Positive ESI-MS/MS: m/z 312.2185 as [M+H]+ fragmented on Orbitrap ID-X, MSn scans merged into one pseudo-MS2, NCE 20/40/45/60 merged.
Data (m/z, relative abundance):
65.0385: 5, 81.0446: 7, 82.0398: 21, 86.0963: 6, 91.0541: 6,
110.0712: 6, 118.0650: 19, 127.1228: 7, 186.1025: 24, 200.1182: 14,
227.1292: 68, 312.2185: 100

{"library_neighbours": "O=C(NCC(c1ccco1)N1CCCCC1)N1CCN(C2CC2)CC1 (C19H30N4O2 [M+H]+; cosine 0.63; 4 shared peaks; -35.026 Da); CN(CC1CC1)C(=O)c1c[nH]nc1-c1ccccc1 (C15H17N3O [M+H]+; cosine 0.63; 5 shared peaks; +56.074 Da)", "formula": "C18H25N5", "smiles": "n1nc(C)c(N2CCN(CCC)CC2)nc1-c1cccc(C)c1"}
